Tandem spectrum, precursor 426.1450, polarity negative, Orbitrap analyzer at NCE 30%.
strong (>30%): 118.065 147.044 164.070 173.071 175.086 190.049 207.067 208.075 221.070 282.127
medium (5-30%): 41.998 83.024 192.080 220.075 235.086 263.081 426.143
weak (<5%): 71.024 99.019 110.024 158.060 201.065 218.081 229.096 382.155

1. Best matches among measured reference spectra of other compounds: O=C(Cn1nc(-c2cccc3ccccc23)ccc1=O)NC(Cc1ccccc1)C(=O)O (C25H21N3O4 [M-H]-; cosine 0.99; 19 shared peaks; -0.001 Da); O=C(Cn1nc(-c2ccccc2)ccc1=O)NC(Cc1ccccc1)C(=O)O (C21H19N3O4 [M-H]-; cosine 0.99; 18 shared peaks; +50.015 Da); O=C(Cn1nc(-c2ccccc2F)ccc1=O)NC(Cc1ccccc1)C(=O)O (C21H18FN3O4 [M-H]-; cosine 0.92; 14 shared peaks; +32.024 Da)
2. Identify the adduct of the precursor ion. [M-H]-
3. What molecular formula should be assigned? C25H21N3O4
4. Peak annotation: 263.081 C16H11N2O2-, 235.086 C15H11N2O-, 221.070 C14H9N2O-, 220.075 C15H10NO-, 190.049 C10H8NO3-, 164.070 C9H10NO2-, 118.065 C8H8N-, 41.998 CNO-
5. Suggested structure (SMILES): O=C(Cn1nc(-c2ccc3ccccc3c2)ccc1=O)NC(Cc1ccccc1)C(=O)O
